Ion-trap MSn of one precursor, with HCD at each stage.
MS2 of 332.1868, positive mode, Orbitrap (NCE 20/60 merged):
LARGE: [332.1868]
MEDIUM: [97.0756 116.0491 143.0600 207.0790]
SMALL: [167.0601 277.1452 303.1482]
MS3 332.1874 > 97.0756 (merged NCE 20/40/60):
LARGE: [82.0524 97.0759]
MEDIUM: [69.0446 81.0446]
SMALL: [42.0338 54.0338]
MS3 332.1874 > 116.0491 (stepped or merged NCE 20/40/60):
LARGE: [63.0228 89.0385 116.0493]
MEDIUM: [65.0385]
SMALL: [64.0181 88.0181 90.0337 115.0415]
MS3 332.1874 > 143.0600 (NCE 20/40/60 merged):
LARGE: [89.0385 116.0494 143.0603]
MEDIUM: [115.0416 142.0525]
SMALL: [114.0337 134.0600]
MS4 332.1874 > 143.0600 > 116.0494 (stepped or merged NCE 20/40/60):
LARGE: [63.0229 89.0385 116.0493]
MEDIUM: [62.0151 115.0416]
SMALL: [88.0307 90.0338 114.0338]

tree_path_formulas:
C20H22N5+ -(C15H13N3)-> C5H9N2+
C20H22N5+ -(C11H15N3)-> C9H7N2+ -(CHN)-> C8H6N+
Adduct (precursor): [M+H]+. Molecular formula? C20H21N5. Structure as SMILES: CCCc1cc(-n2ccnc2CC)n2ncc(-c3ccccc3)c2n1.
